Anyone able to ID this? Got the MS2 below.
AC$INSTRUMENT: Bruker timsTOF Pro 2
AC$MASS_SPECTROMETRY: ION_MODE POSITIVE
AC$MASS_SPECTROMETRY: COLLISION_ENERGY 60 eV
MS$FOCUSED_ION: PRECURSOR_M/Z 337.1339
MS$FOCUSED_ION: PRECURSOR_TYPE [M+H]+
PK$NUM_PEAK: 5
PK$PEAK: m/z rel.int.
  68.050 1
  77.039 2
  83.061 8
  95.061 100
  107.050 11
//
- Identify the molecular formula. C15H20N4O3S
- What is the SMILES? CN(Cc1cnn(C)c1)C(=O)NCc1ccc(S(C)(=O)=O)cc1
